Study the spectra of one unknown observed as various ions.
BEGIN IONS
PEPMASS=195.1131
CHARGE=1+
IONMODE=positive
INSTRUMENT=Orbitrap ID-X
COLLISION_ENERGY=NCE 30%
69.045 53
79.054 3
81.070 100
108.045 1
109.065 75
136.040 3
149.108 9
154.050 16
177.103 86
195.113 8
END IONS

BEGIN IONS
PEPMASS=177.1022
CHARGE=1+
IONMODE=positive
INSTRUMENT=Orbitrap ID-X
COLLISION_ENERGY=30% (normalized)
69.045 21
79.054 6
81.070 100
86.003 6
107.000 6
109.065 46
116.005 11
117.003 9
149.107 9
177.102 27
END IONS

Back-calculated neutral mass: 194.1058 from 195.1131 as [M+H]+; 194.1055 from 177.1022 as [M+H-H2O]+.
What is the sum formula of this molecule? C10H14N2O2
Which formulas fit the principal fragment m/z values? from the [M+H]+ precursor, 177.103 C10H13N2O+, 149.108 C9H13N2+, 109.065 C7H9O+, 81.070 C6H9+, 69.045 C3H5N2+
What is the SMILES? c1ccnn1C1CCCCC1C(=O)O
